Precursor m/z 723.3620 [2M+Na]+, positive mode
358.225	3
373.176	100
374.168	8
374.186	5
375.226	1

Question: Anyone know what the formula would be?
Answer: C19H22N6O
Question: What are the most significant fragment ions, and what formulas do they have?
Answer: 373.176 C19H22N6NaO+
Question: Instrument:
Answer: Bruker timsTOF Pro 2
Question: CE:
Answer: 40 eV
